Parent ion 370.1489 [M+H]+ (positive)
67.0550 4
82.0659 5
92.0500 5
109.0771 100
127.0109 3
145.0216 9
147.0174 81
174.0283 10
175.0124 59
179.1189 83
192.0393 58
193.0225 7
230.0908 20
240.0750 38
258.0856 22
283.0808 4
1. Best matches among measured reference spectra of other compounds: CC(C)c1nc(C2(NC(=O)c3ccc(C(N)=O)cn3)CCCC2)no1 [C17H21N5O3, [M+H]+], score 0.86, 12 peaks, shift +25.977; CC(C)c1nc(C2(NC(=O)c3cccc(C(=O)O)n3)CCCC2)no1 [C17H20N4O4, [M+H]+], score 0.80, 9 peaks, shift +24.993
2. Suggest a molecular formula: C16H18F3N5O2
3. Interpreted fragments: 258.0856 C11H11F3N3O+; 240.0750 C11H9F3N3+; 192.0393 C6H5F3N3O+; 175.0124 C6H2F3N2O+; 147.0174 C5H2F3N2+
4. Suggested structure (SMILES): CC(C)c1nc(C2(NC(=O)c3cncc(C(F)(F)F)n3)CCCC2)no1
5. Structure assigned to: N-{1-[5-(propan-2-yl)-1,2,4-oxadiazol-3-yl]cyclopentyl}-6-(trifluoromethyl)pyrazine-2-carboxamide
6. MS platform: Bruker timsTOF Pro 2
7. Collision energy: 40 eV
8. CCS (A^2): 183.1
